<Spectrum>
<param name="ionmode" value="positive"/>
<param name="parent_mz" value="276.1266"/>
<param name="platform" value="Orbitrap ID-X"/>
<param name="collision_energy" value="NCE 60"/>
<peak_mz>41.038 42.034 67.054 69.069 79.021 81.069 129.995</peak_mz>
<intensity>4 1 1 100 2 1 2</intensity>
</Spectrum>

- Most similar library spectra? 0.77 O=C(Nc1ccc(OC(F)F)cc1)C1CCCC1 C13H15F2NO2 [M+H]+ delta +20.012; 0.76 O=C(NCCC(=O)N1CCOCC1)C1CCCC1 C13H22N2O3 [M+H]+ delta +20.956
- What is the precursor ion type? [M+H]+
- Theoretical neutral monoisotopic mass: 275.1191
- Which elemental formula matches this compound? C12H21NO4S
- Fragment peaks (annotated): 69.069 C5H9+; 41.038 C3H5+
- The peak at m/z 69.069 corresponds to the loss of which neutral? C7H13NO4S
- Molecular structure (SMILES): O=C(NS(=O)(=O)CC1CCCCO1)C1CCCC1
